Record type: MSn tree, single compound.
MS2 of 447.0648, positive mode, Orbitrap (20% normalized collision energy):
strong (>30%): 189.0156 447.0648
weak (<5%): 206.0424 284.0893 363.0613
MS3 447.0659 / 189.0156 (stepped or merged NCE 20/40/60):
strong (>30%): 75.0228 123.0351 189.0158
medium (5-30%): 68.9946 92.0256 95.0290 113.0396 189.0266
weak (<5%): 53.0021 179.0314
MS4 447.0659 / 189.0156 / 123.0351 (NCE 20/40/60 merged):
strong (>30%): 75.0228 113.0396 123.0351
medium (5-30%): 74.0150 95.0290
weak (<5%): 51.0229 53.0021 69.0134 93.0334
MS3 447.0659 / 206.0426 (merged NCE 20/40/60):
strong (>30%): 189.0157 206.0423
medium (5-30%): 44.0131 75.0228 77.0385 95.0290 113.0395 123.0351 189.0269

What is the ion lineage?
C18H18F3N2O4S2+, minus C10H14N2O2S2 gives C8H4F3O2+
C18H18F3N2O4S2+, minus C10H11NO2S2 gives C8H7F3NO2+
Question: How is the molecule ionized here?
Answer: [M+H]+
Question: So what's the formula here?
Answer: C18H17F3N2O4S2
Question: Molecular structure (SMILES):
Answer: N(C1CC2CC1CN2C(=O)c1ccc(OC(F)(F)F)cc1)S(=O)(=O)c1cccs1
